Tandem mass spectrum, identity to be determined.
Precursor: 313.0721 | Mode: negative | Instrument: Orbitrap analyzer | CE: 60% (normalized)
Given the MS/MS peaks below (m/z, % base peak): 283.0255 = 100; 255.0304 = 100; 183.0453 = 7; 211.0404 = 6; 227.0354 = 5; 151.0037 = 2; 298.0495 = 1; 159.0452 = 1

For [M-H]- the neutral molecule weighs 313.0721 + 1.0073 = 314.0794.
5 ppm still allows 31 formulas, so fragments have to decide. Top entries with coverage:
C9H16ClFN4O5 +0.2 ppm, 96%
C8H16FN4O6P +0.7 ppm, 99%
C17H14O6 +1.1 ppm, 100%
C9H15F5O6 +1.6 ppm, 96%
C15H16F2O3S +1.8 ppm, 97%
Fragment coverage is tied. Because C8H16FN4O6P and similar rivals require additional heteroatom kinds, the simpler C17H14O6 is chosen (+1.1 ppm; RDBE 11).
Peak-by-peak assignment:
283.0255 C15H7O6-, loss of C2H6
255.0304 C14H7O5-, loss of C3H6O
Which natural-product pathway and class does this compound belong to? Shikimates and Phenylpropanoids / Flavonoids
Biological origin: Glycyrrhiza glabra, Chiliadenus iphionoides, Glycyrrhiza aspera, Cistus laurifolius and others
Identified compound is Kumatakenin; C17H14O6; COc1cc(O)c2c(=O)c(OC)c(-c3ccc(O)cc3)oc2c1
